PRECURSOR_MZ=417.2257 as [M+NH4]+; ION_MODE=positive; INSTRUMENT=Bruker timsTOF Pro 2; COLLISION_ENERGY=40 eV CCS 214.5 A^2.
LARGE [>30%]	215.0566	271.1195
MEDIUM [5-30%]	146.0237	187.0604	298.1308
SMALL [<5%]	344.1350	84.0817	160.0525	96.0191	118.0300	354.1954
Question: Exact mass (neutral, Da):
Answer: 399.1907
Question: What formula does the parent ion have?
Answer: C20H29N6O4+
Question: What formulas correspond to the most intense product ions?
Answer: 271.1195 C14H15N4O2+; 215.0566 C10H7N4O2+; 146.0237 C8H4NO2+
Question: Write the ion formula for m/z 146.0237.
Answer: C8H4NO2+
Question: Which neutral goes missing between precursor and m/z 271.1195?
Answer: C6H14N2O2
Question: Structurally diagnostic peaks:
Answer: 84.0817 = tetrahydropyridinium (piperidine type)
Question: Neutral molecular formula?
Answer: C20H25N5O4
Question: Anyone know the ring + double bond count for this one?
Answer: 11
Question: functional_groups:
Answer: carboxylic acid, amide, benzene ring, piperidine
Question: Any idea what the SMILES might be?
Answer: CC(C)(C)n1cnc(C(=O)Nc2cccc(C(=O)N3CCCCC3C(=O)O)c2)n1
